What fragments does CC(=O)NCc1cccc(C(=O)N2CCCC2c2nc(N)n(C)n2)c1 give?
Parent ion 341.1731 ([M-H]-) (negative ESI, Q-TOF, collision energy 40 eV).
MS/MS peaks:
strong (>30%): 299.1626 [C15H19N6O-] 149.0833 [C7H9N4-] 137.0832 [C6H9N4-] 122.0591
medium (5-30%): 341.1739 [C17H21N6O2-] 191.0814 [C10H11N2O2-] 149.0715 [C8H9N2O-] 144.0451 [C9H6NO-] 107.0509 [C7H7O-]
weak (<5%): 148.0771 [C9H10NO-] 134.0601 [C8H8NO-] 93.0469 [C5H5N2-]
CCS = 177.9
